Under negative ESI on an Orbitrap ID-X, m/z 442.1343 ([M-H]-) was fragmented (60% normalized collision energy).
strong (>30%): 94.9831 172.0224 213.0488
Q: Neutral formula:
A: C24H21N5O2S
Q: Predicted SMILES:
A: c1ccccc1-n1c(=O)c(NC(=O)c2cc3c(C)nn(-c4ccccc4)c3s2)c(C)n1C
